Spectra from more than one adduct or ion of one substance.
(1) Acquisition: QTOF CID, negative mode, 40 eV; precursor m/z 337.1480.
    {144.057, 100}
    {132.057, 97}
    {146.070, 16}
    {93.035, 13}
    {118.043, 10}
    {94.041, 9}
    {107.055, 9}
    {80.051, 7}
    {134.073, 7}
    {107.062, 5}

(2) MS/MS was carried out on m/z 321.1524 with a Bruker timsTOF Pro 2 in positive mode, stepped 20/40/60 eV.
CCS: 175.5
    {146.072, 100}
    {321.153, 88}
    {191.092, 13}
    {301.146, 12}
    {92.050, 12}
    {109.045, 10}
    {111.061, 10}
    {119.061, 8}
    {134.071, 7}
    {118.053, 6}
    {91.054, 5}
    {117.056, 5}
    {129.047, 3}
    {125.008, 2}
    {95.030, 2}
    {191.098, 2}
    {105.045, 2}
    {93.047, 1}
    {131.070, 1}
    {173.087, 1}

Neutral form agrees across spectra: 338.1553 from 337.1480 as [M-H]-, 338.1557 from 321.1524 as [M+H-H2O]+.
{"formula": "C16H20F2N4O2", "fragments": "from the [M-H]- precursor, 146.070 C8H8N3-, 144.057 C8H6N3-, 132.057 C7H6N3-, 107.055 C4H7F2N-, 93.035 C6H5O-", "smiles": "Cc1nn(CC(=O)NCC2(O)CCC(F)(F)CC2)c2ncccc12", "name": "N-[(4,4-difluoro-1-hydroxycyclohexyl)methyl]-2-{3-methyl-1H-pyrazolo[3,4-b]pyridin-1-yl}acetamide"}
